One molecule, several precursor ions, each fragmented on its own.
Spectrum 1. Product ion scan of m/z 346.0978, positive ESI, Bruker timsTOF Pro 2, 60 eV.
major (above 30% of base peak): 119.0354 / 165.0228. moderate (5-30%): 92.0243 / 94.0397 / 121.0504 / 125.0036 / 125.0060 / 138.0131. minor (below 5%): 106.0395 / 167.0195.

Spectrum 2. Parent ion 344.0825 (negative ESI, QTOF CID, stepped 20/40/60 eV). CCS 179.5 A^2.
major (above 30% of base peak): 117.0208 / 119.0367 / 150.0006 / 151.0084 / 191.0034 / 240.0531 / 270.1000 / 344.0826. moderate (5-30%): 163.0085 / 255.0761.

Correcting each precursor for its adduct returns 345.0905 from 346.0978 as [M+H]+, 345.0898 from 344.0825 as [M-H]-.
Formula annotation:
C15H15N5O3S
Peak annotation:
from the [M-H]- precursor, 191.0034 C7H3N4OS-, 163.0085 C6H3N4S-, 151.0084 C5H3N4S-, 119.0367 C5H3N4-, 117.0208 C5HN4-
Propose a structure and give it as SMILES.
COc1ccc(NC(=O)CSc2ncnc3[nH]cnc23)cc1OC
